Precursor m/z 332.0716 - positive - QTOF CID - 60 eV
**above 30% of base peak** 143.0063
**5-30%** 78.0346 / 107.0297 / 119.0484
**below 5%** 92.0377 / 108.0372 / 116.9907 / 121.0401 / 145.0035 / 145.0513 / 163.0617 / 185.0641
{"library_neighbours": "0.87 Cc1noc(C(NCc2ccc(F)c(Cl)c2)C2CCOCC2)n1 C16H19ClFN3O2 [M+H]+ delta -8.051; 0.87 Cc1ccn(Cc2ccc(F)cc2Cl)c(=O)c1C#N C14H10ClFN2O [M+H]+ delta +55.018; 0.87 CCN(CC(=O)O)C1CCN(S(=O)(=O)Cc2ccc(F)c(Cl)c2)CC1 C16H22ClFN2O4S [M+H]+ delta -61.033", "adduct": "[M+H]+", "candidate_formulas": "C16H9N7S (+0.9 ppm), C15H11ClFN5O (+2.1 ppm), C10H16F2NO7P (+3.3 ppm), C18H9F4NO (+6.9 ppm), C9H16Cl2FN5O3 (+8.8 ppm); 76 CHNOPSFCl formulas within 10 ppm", "formula": "C15H11ClFN5O", "precursor_ion": "C15H12ClFN5O+", "fragments": "143.0063 C7H5ClF+, 108.0372 C7H5F+, 107.0297 C7H4F+", "smiles": "O=C(NCc1ccc(F)c(Cl)c1)c1ccnc(-n2cncn2)c1"}
